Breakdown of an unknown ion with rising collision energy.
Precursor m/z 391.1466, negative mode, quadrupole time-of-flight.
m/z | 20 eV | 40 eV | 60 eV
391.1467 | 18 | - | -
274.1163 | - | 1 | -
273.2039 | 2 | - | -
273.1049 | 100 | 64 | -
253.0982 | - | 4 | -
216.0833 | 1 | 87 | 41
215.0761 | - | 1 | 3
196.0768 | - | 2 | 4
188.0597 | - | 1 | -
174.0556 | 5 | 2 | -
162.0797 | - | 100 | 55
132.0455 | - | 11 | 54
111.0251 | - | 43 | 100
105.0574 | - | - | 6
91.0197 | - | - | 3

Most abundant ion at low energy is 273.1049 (C15H14FN2O2-); at high energy it is 111.0251 (C6H4FO-).
Adduct: [M-H]-
Fragments: 273.1049 C15H14FN2O2-, 216.0833 C13H11FNO-, 162.0797 C9H10N2O-, 132.0455 C8H6NO-, 111.0251 C6H4FO-
Formula: C23H21FN2O3
Smiles: O=C(Cc1ccccc1)NCC(=O)Nc1cccc(COc2cccc(F)c2)c1
